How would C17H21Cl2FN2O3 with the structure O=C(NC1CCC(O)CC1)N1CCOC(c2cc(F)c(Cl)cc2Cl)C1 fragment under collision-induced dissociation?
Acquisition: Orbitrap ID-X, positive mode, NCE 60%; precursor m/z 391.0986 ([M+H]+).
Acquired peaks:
above 30% of base peak | 81.0698 [C6H9+]; 135.0479; 155.0059 [C8H5ClF+]; 171.0248; 176.9671 [C7H4Cl2F+]; 180.0139 [C10H6ClF+]; 182.0170 [C9H6ClFN+]; 196.0325 [C10H8ClFN+]; 197.0404; 205.9938 [C8H7Cl2FN+]; 232.0094 [C10H9Cl2FN+]
5-30% | 45.0335 [C2H5O+]; 79.0542 [C6H7+]; 161.0636; 168.0138 [C9H6ClF+]; 169.0090; 170.0169 [C8H6ClFN+]; 190.9827 [C8H6Cl2F+]; 204.9858; 250.0199 [C10H11Cl2FNO+]
